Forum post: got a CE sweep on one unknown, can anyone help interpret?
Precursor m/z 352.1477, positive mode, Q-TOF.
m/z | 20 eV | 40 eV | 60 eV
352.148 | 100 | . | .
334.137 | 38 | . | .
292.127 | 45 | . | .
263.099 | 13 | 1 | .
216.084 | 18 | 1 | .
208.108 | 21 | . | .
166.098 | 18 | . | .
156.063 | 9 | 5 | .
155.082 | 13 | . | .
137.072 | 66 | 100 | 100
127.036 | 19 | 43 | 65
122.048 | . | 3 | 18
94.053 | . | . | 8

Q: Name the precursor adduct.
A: [M+H]+
Q: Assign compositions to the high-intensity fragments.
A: 334.137 C17H18F2N3O2+, 292.127 C15H16F2N3O+, 263.099 C14H13F2N2O+, 216.084 C10H12F2NO2+, 208.108 C10H14N3O2+, 127.036 C7H5F2+
Q: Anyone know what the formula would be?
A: C17H19F2N3O3
Q: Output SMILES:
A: CC(C)c1cc(C(=O)N(CCC(=O)O)Cc2cccc(F)c2F)n[nH]1
